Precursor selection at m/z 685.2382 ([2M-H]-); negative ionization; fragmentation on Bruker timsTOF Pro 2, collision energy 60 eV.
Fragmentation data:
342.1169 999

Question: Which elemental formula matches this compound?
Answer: C19H21NO3S
Question: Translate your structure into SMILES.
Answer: O=C(NC1CCOC2(CCSC2)C1)c1cc(O)c2ccccc2c1
